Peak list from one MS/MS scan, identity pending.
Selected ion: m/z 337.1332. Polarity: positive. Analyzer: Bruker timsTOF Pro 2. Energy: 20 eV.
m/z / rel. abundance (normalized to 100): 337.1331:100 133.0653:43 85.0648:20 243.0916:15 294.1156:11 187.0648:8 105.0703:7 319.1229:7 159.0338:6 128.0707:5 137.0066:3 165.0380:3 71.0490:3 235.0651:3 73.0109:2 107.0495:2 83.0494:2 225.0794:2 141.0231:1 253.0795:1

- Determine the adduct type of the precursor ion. [M+H]+
- Proposed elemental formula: C15H20N4O3S
- SMILES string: OC(COc1ccccc1)CSc1nnnn1CC1CCCO1
